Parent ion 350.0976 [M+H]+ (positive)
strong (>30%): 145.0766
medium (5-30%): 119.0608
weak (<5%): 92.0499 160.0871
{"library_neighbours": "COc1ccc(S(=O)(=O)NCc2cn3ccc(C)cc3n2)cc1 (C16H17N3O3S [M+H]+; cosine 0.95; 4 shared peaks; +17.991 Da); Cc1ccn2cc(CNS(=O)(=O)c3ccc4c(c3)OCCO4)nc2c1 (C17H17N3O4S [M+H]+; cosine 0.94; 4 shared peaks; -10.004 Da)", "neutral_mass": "349.0896", "formula": "C16H16FN3O3S", "smiles": "COc1ccc(S(=O)(=O)NCc2cn3ccc(C)cc3n2)cc1F", "instrument": "Bruker timsTOF Pro 2", "collision_energy": "40 eV", "ccs": "182.5"}
